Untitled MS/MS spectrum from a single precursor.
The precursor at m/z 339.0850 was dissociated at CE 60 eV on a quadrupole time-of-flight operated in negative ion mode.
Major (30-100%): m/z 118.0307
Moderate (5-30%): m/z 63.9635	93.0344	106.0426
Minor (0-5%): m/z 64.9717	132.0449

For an [M-H]- ion, the uncharged species has mass 339.0850 + 1.0073 = 340.0923 Da.
Neutral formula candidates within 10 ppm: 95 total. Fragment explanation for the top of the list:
C10H15F3N6O2S -1.9 ppm, 100%
C15H20N2O3S2 +2.2 ppm, 100%
C11H19F2N4O2PS -3.4 ppm, 100%
Candidate C15H20N2O3S2 preferred (+2.2 ppm, RDBE 7); candidates such as C10H15F3N6O2S achieve the same coverage only with more heteroatom kinds.
Annotated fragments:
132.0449 C8H6NO-, loss of C7H13NO2S2
118.0307 C7H4NO-, loss of C8H15NO2S2
64.9717 HO2S-, loss of C15H18N2OS
63.9635 O2S-, loss of C15H19N2OS
Candidate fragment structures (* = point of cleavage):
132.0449 *Cc1noc2ccccc12
118.0307 *c1noc2ccccc12
The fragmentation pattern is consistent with CCSC1CCC(NS(=O)(=O)Cc2noc3ccccc23)C1, formula C15H20N2O3S2.
